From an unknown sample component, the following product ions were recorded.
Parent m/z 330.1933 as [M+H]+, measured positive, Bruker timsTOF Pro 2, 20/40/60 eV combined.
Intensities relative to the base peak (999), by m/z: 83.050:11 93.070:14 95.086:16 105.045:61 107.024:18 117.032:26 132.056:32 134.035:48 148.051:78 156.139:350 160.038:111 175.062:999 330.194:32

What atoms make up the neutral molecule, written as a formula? C17H23N5O2. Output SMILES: Cc1cc2nccc(NC(=O)N3CC(CC4CCOCC4)C3)n2n1.
